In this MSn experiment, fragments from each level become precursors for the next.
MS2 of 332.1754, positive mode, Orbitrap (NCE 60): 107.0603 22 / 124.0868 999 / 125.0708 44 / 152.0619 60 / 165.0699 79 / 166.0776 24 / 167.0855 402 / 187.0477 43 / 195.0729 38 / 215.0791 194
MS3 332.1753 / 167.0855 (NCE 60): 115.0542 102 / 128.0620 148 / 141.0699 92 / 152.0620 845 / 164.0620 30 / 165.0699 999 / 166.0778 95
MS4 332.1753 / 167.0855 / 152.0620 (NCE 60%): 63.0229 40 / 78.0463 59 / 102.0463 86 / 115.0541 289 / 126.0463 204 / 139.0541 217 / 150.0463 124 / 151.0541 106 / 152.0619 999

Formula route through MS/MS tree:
C21H22N3O+, minus C8H11N3O gives C13H11+, minus CH3 gives C12H8+
Question: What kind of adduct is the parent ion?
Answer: [M+H]+
Question: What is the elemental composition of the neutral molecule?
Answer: C21H21N3O
Question: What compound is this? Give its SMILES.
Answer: c1(NC(=O)CC(c2ccccc2)c2ccccc2)nc(C)cc(C)n1
Question: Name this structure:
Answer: N-(4,6-dimethylpyrimidin-2-yl)-3,3-diphenylpropanamide
